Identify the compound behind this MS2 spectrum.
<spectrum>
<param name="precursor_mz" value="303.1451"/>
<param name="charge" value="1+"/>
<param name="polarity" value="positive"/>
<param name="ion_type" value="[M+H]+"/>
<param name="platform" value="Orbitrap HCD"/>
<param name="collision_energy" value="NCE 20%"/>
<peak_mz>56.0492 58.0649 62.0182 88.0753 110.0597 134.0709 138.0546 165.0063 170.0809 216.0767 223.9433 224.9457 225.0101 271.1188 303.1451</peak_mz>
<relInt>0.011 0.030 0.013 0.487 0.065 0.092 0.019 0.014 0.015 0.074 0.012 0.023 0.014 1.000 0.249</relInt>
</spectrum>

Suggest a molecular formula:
C15H18N4O3
Inferred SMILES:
COCCN1CC(C(=O)Nc2ccc3[nH]ncc3c2)CC1=O
